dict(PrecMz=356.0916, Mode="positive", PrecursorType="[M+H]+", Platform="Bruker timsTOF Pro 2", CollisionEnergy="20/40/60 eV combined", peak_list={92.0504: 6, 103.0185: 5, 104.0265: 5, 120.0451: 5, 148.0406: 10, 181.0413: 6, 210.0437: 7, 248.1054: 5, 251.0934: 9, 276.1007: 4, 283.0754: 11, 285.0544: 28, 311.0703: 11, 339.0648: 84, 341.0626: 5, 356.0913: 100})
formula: C17H14ClN5O2
smiles: Cc1nc(-c2ccc(NC(=O)c3cccc(C(N)=O)c3)cc2Cl)n[nH]1
